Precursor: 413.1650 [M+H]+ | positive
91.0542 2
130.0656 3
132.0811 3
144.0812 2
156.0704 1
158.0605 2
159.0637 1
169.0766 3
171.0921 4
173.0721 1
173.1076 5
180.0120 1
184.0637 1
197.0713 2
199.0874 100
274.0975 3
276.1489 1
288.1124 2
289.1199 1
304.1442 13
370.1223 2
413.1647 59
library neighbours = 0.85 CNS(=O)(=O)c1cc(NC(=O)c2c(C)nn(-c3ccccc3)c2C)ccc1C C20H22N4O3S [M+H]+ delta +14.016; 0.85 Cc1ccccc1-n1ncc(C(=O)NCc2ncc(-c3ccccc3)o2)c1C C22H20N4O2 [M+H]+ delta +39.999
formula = C21H24N4O3S
precursor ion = C21H25N4O3S+
fragments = 304.1442 C19H18N3O+; 199.0874 C12H11N2O+; 173.1076 C11H13N2+; 171.0921 C11H11N2+
smiles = Cc1cccc(-n2ncc(C(=O)Nc3cc(S(=O)(=O)N(C)C)ccc3C)c2C)c1
instrument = Bruker timsTOF Pro 2
collision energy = 20/40/60 eV combined
ccs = 194.7
